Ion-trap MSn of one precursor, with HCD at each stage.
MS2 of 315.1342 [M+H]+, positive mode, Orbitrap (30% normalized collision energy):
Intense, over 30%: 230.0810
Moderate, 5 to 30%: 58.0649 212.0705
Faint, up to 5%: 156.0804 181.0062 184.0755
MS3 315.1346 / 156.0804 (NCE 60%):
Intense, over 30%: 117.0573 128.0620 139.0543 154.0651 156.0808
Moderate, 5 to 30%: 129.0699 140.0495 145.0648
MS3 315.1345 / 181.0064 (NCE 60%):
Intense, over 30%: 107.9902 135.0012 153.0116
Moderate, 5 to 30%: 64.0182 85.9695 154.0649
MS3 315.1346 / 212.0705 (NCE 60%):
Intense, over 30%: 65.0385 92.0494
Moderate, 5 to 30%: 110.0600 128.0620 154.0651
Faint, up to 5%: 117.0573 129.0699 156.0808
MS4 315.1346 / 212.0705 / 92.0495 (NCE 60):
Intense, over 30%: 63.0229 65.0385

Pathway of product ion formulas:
C17H19N2O4+, minus C6H9NO4 gives C11H10N+
C17H19N2O4+, minus C4H9NO2 gives C13H10NO2+, minus C7H4O2 gives C6H6N+
MolecularFormula: C17H18N2O4. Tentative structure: CC(C)(NC(=O)c1cccc(OCc2cccnc2)c1)C(=O)O. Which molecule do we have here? 2-methyl-2-({3-[(pyridin-3-yl)methoxy]phenyl}formamido)propanoic acid.
